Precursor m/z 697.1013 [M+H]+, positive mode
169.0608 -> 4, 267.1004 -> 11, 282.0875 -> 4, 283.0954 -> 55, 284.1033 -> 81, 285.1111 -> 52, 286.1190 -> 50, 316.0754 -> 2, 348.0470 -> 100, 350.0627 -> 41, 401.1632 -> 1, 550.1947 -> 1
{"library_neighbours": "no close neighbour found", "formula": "C30H28N6O6S4", "precursor_ion": "C30H29N6O6S4+", "rdbe": "20", "class": "Indoles and derivatives", "smiles": "CN1C(=O)C23CC4(C56CC78SSC(CO)(C(=O)N7C5Nc5ccccc56)N(C)C8=O)c5ccccc5NC4N2C(=O)C1(CO)SS3", "name": "Chaetocin", "reported_from": "Chaetomium virescens, Chaetomium minutum", "instrument": "Orbitrap ID-X", "collision_energy": "NCE 20"}
